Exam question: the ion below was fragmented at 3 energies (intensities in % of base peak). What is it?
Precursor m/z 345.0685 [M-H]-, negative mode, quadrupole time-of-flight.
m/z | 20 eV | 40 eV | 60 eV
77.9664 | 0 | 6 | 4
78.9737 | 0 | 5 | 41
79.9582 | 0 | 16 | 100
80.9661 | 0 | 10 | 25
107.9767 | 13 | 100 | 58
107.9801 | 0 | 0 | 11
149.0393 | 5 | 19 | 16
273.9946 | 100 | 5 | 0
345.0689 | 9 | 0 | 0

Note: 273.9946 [C10H9ClNO4S-] is the top peak at low CE, replaced by 79.9582 [O3S-] once the energy is high.
Q: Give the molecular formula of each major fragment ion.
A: 273.9946 C10H9ClNO4S-; 149.0393 C4H9N2O2S-; 79.9582 O3S-; 78.9737 HNO2S-
Q: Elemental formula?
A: C14H19ClN2O4S
Q: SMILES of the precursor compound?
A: O=C(O)C(CNS(=O)(=O)N1CCCC1)Cc1ccc(Cl)cc1
